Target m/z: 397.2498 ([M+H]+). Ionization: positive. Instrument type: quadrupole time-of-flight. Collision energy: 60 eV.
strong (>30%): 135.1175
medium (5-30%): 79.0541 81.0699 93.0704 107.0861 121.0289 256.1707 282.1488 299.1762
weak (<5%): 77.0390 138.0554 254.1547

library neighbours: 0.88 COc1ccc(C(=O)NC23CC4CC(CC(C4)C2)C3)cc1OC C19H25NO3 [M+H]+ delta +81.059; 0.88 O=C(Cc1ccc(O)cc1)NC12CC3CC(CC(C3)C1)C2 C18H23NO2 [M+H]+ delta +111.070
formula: C24H32N2O3
fragments: 299.1762 C18H23N2O2+, 135.1175 C10H15+, 81.0699 C6H9+
diagnostic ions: 77.0390 = phenyl
smiles: c1cc(NC(=O)C23CC4CC(CC(C4)C2)C3)ccc1C(=O)NC1CCC(O)CC1
